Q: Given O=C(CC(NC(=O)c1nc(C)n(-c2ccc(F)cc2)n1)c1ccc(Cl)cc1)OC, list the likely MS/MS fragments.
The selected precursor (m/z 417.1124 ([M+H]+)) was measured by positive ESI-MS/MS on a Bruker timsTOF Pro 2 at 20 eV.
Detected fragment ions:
m/z;rel_int;Ion
155.026;14.0;C8H8ClO+
165.011;2.2;C9H6ClO+
197.037;2.7;
204.057;5.7;
221.084;100.0;
343.076;2.9;C17H13ClFN4O+
385.087;2.5;C19H15ClFN4O2+
417.113;5.0;C20H19ClFN4O3+
